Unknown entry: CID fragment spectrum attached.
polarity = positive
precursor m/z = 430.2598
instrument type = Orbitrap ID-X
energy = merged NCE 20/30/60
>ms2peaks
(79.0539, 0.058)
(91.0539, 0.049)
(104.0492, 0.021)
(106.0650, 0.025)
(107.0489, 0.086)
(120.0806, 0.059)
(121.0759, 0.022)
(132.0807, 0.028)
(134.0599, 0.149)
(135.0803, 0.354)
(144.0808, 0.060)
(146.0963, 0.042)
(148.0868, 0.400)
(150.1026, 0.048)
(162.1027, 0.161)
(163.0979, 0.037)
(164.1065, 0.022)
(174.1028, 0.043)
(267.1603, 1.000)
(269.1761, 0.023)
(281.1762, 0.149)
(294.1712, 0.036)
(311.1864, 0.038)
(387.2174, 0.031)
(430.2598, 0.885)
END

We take [M+H]+, so the intact neutral weighs 430.2598 - 1.0073 = 429.2525 Da.
We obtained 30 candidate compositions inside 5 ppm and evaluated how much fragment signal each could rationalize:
C22H36FNO6 -0.3 ppm, 74%
C18H35N7O3S +0.7 ppm, 58%
C26H31N5O -0.8 ppm, 100%
C23H40FNOS2 -2.4 ppm, 74%
C23H32FN5O2 -3.4 ppm, 99%
Coverage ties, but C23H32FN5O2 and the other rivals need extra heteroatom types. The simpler C26H31N5O is right (-0.8 ppm; RDBE 14).
Reading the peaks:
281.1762 C17H21N4+, loss of C9H11NO
267.1603 C16H19N4+, loss of C10H13NO
162.1027 C9H12N3+, loss of C17H20N2O
148.0868 C8H10N3+, loss of C18H22N2O
135.0803 C9H11O+, loss of C17H21N5
134.0599 C8H8NO+, loss of C18H24N4
107.0489 C7H7O+, loss of C19H25N5
Fragmentation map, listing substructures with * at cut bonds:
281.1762 *CCc1nc(N2CCN(c3ccccc3)CC2)ncc1C*
148.0868 *CN1CCc2nc(*)ncc2C1
135.0803 *Cc1cccc(OCC)c1
Top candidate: 1-{6-[(3-ETHOXYPHENYL)METHYL]-5H,6H,7H,8H-PYRIDO[4,3-D]PYRIMIDIN-2-YL}-4-PHENYLPIPERAZINE, C26H31N5O, SMILES CCOc1cccc(CN2CCc3nc(N4CCN(c5ccccc5)CC4)ncc3C2)c1
